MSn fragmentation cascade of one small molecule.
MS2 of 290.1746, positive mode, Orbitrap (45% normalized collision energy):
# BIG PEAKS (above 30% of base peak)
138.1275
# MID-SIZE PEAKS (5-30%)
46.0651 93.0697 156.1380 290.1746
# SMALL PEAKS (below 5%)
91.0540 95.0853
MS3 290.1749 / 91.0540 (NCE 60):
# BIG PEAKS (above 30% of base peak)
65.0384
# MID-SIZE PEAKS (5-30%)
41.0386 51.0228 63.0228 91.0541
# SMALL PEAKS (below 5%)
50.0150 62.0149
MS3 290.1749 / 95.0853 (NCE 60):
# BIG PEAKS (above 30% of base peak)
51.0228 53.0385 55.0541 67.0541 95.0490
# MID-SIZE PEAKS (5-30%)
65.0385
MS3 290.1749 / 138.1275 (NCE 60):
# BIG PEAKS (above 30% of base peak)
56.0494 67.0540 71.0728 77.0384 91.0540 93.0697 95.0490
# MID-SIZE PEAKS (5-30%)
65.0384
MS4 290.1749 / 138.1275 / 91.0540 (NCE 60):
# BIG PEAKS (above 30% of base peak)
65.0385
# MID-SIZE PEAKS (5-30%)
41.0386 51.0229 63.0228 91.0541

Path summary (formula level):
C17H24NO3+, minus C10H17NO3 gives C7H7+
C17H24NO3+, minus C10H13NO3 gives C7H11+
C17H24NO3+, minus C8H8O3 gives C9H16N+, minus C2H9N gives C7H7+
- Which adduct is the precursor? [M]+
- Give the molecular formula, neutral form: C17H24NO3+
- Annotated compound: Methylhomatropine
- Elucidated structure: C[N+]1(C)C2CCC1CC(OC(=O)C(O)c1ccccc1)C2
